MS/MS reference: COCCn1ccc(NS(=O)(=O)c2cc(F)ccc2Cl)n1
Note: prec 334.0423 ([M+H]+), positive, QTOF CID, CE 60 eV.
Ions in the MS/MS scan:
{"peaks": [[69.046, 40, "C3H5N2+"], [79.029, 70, "C4H3N2+"], [81.045, 116, "C4H5N2+"], [83.048, 218], [94.040, 26, "C4H4N3+"], [96.056, 999, "C4H6N3+"], [108.056, 178], [109.064, 28], [188.063, 20]]}
Collision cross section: 165.2
